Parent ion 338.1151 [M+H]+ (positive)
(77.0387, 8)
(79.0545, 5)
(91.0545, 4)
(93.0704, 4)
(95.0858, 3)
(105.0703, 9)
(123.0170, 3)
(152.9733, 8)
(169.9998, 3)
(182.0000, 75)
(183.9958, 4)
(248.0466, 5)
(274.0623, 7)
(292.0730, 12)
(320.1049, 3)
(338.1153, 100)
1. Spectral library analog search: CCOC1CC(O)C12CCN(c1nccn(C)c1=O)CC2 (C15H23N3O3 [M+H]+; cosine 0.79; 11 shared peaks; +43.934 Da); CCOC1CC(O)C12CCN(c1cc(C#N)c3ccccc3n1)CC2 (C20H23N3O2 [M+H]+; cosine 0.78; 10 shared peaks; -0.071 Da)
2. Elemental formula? C13H18F3N3O2S
3. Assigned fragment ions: 292.0730 C11H13F3N3OS+; 182.0000 C4H3F3N3S+; 105.0703 C8H9+
4. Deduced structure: CCOC1CC(O)C12CCN(c1nnc(C(F)(F)F)s1)CC2
5. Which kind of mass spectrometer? Bruker timsTOF Pro 2
6. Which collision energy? stepped 20/40/60 eV
7. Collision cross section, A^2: 172.2
